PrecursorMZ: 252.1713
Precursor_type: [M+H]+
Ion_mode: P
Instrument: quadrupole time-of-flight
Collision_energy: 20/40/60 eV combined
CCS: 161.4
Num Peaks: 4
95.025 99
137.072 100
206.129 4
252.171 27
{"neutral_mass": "251.1634", "candidate_formulas": "C10H22FN3O3 (-2.0 ppm), C13H21N3O2 (+2.6 ppm), C12H26ClNO2 (-4.7 ppm); 5 CHNOPSFCl formulas within 10 ppm", "formula": "C13H21N3O2", "fragments": "206.129 C11H16N3O+; 137.072 C7H9N2O+; 95.025 C4H3N2O+", "neutral_losses": "C2H6O (ethanol) to 206.129", "smiles": "CCOC1(C)CN(C(=O)c2ccn(C(C)C)n2)C1", "name": "3-(3-ethoxy-3-methylazetidine-1-carbonyl)-1-(propan-2-yl)-1H-pyrazole"}
